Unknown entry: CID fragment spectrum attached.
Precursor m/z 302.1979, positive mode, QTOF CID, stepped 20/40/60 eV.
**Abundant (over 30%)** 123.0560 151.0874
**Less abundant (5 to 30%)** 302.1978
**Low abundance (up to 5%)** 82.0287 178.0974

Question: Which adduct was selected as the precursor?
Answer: [M+H]+
Question: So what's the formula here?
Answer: C16H23N5O
Question: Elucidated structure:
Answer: c1(C)c(C(=O)N2CCCC(c3ncc[nH]3)C2)c(C)nn1CC
Question: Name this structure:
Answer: 1-(1-ethyl-3,5-dimethyl-1H-pyrazole-4-carbonyl)-3-(1H-imidazol-2-yl)piperidine
